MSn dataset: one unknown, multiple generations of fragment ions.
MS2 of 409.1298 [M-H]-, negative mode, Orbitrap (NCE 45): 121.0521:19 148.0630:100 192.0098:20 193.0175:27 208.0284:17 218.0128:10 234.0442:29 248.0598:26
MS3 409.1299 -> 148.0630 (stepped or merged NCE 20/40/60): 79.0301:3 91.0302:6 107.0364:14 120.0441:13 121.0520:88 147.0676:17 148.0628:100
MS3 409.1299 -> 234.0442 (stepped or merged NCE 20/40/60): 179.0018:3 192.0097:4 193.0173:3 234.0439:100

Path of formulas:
C19H18ClN8O- -(C13H12ClN3O)-> C6H6N5-
C19H18ClN8O- -(C8H9N5)-> C11H9ClN3O-
{"formula": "C19H19ClN8O", "smiles": "Cc1nc2cncc(N3CCN(Cc4nc5ccc(Cl)cc5c(=O)[nH]4)CC3)n2n1"}
